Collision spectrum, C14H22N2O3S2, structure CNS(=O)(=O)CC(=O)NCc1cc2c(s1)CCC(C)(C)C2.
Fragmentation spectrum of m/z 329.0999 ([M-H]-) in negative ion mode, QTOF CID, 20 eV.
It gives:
**large [> 30 %]** 108.012 [C2H6NO2S-] / 329.101 [C14H21N2O3S2-]
**medium [5–30 %]** 78.986 [CH3O2S-] / 92.989 [CH3NO2S-]
Ion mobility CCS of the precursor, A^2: 184.3
